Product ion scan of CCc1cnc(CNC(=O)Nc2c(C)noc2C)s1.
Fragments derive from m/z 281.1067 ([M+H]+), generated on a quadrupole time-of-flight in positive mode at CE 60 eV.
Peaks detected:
over 30%: [99.0271 126.0375 [C6H8NS+]]
5 to 30%: [82.0659 84.0044 93.0578 97.0117 [C5H5S+]]
up to 5%: [70.9960 92.0493 98.0065 [C4H4NS+] 111.0135 [C5H5NS+] 125.0297 [C6H7NS+]]
